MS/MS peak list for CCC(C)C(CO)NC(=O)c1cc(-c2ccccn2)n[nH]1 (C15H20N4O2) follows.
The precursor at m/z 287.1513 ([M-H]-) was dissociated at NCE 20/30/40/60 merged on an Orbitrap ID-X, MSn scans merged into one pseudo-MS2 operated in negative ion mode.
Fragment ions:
MAJOR (above 30% of base peak): m/z 144.056 [C8H6N3-] 287.150 [C15H19N4O2-]
MODERATE (5-30%): m/z 40.019 [C2H2N-] 65.014 [C3HN2-] 116.050
MINOR (below 5%): m/z 41.998 [CNO-] 269.140 [C15H17N4O-]
